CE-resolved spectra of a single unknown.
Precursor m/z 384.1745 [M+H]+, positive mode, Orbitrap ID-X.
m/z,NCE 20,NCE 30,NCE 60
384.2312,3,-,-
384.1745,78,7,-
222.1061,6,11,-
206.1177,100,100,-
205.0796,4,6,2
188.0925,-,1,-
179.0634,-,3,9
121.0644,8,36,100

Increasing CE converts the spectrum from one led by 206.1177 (C12H16NO2+) to one led by 121.0644 (C8H9O+).
- Note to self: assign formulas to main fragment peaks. 222.1061 C11H16N3S+, 206.1177 C12H16NO2+, 121.0644 C8H9O+
- Assigned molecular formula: C21H25N3O2S
- Report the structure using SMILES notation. COc1ccc(CCC(=O)NCCn2nc(C)c(-c3cccs3)c2C)cc1
